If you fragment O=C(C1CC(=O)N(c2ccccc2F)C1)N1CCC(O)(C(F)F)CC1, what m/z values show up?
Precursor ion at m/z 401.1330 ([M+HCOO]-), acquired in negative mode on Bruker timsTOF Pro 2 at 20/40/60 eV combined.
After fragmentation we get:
- Abundant, over 30%: 355.1276 [C17H18F3N2O3-] / 401.1326
- Less abundant, 5 to 30%: 110.0407 [C6H5FN-] / 204.0466 [C11H7FNO2-] / 315.1165
- Low abundance, up to 5%: 188.0709 [C11H10NO2-] / 190.0508 [C10H8NO3-] / 204.0657 / 332.1197 / 356.1379
CCS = 193.8
